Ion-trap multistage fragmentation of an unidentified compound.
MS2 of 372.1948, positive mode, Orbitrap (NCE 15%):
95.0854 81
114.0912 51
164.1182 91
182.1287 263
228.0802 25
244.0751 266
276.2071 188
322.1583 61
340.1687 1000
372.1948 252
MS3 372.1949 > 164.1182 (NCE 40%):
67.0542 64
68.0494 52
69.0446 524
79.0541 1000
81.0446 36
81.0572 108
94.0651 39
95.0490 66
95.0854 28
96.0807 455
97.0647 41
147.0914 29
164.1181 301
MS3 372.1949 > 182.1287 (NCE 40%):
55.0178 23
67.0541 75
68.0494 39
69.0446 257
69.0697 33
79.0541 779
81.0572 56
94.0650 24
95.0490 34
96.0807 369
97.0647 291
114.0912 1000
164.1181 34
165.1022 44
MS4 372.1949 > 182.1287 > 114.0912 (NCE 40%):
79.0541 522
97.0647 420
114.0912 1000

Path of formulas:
C17H30N3O4S+ -(C8H16O4S)-> C9H14N3+
C17H30N3O4S+ -(C8H14O3S)-> C9H16N3O+ -(C3H4N2)-> C6H12NO+
Give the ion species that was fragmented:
[M+H]+
Which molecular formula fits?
C17H29N3O4S
Putative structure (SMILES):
COC1(CS(=O)(=O)NC2CC(Cn3cccn3)CC2O)CCCCC1
